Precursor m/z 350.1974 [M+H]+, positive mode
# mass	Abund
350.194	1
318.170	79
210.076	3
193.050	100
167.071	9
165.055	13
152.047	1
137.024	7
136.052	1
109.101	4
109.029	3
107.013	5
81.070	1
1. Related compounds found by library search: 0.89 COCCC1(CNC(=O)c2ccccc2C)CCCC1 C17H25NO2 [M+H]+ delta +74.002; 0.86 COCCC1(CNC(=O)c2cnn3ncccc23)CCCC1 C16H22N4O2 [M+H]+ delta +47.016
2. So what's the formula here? C19H27NO5
3. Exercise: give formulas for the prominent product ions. 318.170 C18H24NO4+, 193.050 C10H9O4+, 165.055 C9H9O3+
4. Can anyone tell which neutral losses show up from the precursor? CH4O (methanol) to 318.170
5. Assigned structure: O1CCOc2cc(C(=O)NCC3(OC)CCC(C)CC3)cc(OC)c21
6. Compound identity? 8-methoxy-N-[(1-methoxy-4-methylcyclohexyl)methyl]-2,3-dihydro-1,4-benzodioxine-6-carboxamide
7. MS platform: Bruker timsTOF Pro 2
8. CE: 20/40/60 eV combined
